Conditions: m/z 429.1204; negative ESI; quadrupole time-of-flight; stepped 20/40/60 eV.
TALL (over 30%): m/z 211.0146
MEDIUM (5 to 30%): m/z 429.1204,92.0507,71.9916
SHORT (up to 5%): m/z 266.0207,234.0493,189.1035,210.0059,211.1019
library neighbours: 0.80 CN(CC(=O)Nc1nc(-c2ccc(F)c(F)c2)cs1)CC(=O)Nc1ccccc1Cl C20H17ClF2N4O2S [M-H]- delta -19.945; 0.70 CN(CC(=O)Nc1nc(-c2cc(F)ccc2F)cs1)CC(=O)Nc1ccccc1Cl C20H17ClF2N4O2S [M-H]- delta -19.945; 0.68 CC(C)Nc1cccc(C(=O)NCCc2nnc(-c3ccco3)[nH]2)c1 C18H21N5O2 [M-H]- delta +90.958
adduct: [M-H]-
formula: C21H20F2N4O2S
fragments: 266.0207 C11H6F2N3OS-, 211.0146 C9H5F2N2S-, 92.0507 C6H6N-
groups: amide, secondary amine, benzene ring, thiazole, aryl fluoride
smiles: CC(C)(NCC(=O)Nc1nc(-c2ccc(F)c(F)c2)cs1)C(=O)Nc1ccccc1
